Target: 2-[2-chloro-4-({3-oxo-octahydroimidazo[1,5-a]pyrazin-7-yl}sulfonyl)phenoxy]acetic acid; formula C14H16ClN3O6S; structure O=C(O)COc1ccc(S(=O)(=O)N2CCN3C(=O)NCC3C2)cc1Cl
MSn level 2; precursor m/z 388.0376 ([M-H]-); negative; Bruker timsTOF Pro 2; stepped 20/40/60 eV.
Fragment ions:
330.0322 <100%> "C12H13ClN3O4S-"
125.9884 <14%>
141.9831 <11%>
189.9507 <11%>
Ion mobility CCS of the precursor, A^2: 174.6
